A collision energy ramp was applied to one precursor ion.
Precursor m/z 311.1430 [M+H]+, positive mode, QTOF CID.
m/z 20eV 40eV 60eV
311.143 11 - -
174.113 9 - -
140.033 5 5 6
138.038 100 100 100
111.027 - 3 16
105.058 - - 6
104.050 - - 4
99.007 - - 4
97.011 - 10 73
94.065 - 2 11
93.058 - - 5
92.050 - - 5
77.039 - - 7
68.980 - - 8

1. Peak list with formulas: 138.038 C7H8NS+; 94.065 C6H8N+
2. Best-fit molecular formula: C15H22N2O3S
3. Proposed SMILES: COC(=O)CN(Cc1nc2c(s1)CCC2)C1CCOCC1
